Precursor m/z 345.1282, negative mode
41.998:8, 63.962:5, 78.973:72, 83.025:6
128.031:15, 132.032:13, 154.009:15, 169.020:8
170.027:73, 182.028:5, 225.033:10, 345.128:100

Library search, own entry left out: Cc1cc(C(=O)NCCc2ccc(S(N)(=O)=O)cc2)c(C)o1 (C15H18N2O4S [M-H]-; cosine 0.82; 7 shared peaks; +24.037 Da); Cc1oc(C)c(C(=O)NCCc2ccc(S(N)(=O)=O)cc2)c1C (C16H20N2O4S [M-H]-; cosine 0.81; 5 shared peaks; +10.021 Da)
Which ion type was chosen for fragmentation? [M-H]-
Candidate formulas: C18H19F5O (-0.4 ppm), C18H22N2O3S (+1.0 ppm), C14H25ClF2O5 (-1.1 ppm), C11H16F6N6 (+4.1 ppm), C13H22F4N2O2S (+4.8 ppm); 41 CHNOPSFCl formulas within 5 ppm
What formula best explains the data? C18H22N2O3S
Major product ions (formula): 225.033 C9H9N2O3S-, 170.027 C7H8NO2S-, 154.009 C7H6O2S-, 78.973 HNO2S-, 41.998 CNO-
What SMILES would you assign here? CCC(C(=O)NCCc1ccc(S(N)(=O)=O)cc1)c1ccccc1
Any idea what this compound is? 2-phenyl-N-[2-(4-sulfamoylphenyl)ethyl]butanamide
Which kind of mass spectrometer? Orbitrap ID-X
Collision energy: NCE 20/45/60 merged
